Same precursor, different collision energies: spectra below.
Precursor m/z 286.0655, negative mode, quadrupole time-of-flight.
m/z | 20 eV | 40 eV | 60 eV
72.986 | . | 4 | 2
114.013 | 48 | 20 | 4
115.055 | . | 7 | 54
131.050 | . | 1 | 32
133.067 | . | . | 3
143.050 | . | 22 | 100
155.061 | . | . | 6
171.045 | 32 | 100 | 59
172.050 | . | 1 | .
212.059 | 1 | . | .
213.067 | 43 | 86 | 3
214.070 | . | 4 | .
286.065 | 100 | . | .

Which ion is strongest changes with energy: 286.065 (C14H12N3O2S-) at the low end, 143.050 (C10H7O-) at the high end.
- What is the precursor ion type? [M-H]-
- Fragment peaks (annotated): 171.045 C11H7O2-, 143.050 C10H7O-, 131.050 C9H7O-, 115.055 C9H7-, 114.013 C3H4N3S-
- Give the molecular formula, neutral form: C14H13N3O2S
- Candidate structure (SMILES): Cc1ccc2occ(CC(=O)Nc3nnc(C)s3)c2c1
